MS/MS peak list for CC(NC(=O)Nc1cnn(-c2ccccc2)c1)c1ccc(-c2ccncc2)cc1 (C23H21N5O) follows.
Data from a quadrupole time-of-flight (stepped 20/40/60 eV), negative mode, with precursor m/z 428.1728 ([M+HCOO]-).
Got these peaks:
MZ           RA
131.061      10
154.066      12
158.073      27
223.088      33
382.167      100
Collision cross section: 218.4
